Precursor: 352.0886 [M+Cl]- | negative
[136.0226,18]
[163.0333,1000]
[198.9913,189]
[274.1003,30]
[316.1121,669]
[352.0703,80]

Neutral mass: 317.1198. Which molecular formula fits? C16H19N3O2S. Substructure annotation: amide; benzene ring; piperidine; thiazole. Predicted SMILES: CC(=O)N1CCC(C(=O)Nc2nc3c(C)cccc3s2)CC1. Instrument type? Orbitrap ID-X, MSn scans merged into one pseudo-MS2. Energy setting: NCE 20/40/45/60 merged.
